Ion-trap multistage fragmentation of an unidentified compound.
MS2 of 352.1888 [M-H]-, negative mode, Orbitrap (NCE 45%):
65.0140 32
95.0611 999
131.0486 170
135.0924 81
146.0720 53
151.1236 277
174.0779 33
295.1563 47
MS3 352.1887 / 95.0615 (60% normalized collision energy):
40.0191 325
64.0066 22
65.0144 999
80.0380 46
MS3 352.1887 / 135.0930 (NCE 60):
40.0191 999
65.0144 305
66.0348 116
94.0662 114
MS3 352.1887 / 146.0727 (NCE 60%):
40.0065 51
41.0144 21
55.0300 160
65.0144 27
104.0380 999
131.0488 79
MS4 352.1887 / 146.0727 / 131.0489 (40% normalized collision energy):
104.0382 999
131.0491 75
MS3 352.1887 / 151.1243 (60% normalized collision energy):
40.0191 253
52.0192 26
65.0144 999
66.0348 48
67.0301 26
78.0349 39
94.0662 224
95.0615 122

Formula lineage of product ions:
C18H22N7O-, minus C13H15N5O gives C5H7N2-
C18H22N7O-, minus C10H11N5O gives C8H11N2-
C18H22N7O-, minus C10H14N4O gives C8H8N3-, minus CH3 gives C7H5N3-
C18H22N7O-, minus C9H7N5O gives C9H15N2-
- From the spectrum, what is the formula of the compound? C18H23N7O
- Give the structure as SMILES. CCc1c(C(=O)Nc2cccc(-c3nnnn3C)c2)cnn1C(C)(C)C
- Molecule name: 1-tert-butyl-5-ethyl-N-[3-(1-methyl-1H-1,2,3,4-tetrazol-5-yl)phenyl]-1H-pyrazole-4-carboxamide
